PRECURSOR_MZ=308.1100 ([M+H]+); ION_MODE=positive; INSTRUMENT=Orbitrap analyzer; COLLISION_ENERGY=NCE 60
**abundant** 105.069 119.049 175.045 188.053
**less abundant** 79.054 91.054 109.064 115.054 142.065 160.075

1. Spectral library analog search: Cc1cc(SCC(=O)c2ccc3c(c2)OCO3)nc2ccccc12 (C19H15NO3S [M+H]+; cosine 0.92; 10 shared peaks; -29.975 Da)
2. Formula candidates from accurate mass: C10H21Cl2F2N3O (-0.8 ppm), C11H21N3O3S2 (+0.9 ppm), C19H17NOS (-1.2 ppm), C11H19ClFN5S (-2.1 ppm); 18 CHNOPSFCl formulas within 5 ppm
3. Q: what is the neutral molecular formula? C19H17NOS
4. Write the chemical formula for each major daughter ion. 188.053 C11H10NS+, 175.045 C10H9NS+, 142.065 C10H8N+, 119.049 C8H7O+, 115.054 C9H7+, 105.069 C8H9+, 91.054 C7H7+, 79.054 C6H7+
5. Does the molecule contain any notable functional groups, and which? ketone; thioether; benzene ring; pyridine
6. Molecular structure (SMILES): Cc1ccc(C(=O)CSc2cc(C)c3ccccc3n2)cc1
7. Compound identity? 1-(4-methylphenyl)-2-[(4-methyl-2-quinolinyl)sulfanyl]ethanone
